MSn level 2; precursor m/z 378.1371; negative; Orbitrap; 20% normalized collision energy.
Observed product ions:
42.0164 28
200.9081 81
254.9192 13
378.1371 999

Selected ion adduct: [M-H]-
What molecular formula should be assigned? C20H18FN5O2
